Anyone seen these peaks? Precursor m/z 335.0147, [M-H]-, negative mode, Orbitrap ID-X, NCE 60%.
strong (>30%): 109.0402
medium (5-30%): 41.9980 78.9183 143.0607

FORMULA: C13H13BrN4O2
SMILES: Cc1ccc(=O)n(CCNC(=O)c2cncc(Br)c2)n1
